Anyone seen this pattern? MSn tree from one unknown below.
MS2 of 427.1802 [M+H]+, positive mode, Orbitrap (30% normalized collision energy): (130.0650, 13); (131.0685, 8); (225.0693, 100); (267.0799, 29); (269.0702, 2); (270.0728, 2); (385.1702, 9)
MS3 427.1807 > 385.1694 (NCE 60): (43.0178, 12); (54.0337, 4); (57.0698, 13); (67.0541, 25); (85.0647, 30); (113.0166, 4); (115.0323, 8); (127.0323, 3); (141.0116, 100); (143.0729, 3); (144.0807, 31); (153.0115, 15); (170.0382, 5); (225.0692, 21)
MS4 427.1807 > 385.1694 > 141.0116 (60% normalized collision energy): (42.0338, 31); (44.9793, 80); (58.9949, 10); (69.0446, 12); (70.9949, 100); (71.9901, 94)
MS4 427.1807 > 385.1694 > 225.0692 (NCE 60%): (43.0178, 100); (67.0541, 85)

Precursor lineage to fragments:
C22H27N4O3S+ -(C2H2O)-> C20H25N4O2S+ -(C15H20N2O)-> C5H5N2OS+
C22H27N4O3S+ -(C2H2O)-> C20H25N4O2S+ -(C10H12N2)-> C10H13N2O2S+
Q: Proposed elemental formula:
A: C22H26N4O3S
Q: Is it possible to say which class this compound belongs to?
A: Organoheterocyclic compounds > Indoles and derivatives > Indoles
Q: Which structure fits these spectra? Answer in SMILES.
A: CC(=O)N(CC1CCCO1)c1nc(C)c(C(=O)NCCc2c[nH]c3ccccc23)s1
